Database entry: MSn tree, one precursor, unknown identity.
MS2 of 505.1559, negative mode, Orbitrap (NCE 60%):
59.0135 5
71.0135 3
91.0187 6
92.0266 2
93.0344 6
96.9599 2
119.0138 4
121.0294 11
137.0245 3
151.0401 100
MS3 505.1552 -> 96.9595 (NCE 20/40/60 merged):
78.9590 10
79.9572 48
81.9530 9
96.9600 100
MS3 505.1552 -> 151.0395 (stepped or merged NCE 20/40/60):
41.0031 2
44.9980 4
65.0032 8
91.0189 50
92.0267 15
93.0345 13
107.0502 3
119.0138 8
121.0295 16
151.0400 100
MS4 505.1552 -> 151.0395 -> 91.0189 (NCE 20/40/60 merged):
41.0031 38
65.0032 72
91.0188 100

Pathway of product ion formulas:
C21H29O14- -(C13H22O11)-> C8H7O3- -(C2H4O2)-> C6H3O-
Q: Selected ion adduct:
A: [M+HCOO]-
Q: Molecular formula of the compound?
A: C20H28O12
Q: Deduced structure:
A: COC(=O)c1ccccc1OC1OC(CO)C(O)C(O)C1OC1OC(C)C(O)C(O)C1O
